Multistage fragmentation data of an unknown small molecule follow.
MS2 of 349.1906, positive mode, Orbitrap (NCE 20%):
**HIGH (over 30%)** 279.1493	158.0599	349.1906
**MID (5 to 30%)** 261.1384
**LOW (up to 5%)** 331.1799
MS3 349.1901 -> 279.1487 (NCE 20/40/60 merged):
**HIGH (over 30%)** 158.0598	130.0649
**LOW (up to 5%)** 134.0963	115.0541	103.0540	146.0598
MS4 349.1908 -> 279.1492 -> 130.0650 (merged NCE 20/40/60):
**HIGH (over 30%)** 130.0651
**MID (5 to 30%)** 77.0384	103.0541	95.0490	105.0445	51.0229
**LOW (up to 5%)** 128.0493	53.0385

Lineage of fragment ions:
C22H25N2O2+ -(C4H6O)-> C18H19N2O+ -(C9H11NO)-> C9H8N+
Adduct	[M+H]+
Formula	C22H24N2O2
Smiles	CCCC(=O)N(Cc1cc2ccccc2[nH]c1=O)c1ccc(C)c(C)c1
